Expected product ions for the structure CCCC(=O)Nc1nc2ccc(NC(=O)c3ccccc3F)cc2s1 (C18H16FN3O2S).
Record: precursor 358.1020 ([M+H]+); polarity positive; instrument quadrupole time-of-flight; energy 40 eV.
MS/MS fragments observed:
123.025:16[C7H4FO+] 164.028:3 165.035:3 167.028:8 288.061:100[C14H11FN3OS+] 290.059:7
